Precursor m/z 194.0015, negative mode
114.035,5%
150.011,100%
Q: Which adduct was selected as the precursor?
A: [M-H]-
Q: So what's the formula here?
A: C9H6ClNO2
Q: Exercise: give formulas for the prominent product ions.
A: 150.011 C8H5ClN-; 114.035 C8H4N-
Q: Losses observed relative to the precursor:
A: CO2 (carbon dioxide) to 150.011
Q: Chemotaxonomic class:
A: Organoheterocyclic compounds > Indoles and derivatives
Q: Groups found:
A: carboxylic acid; benzene ring; indole; aryl chloride
Q: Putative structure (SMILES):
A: O=C(O)c1cc2cc(Cl)ccc2[nH]1
Q: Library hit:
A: 5-Chloroindole-2-carboxylic acid
Q: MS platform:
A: Orbitrap ID-X
Q: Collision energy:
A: NCE 30%
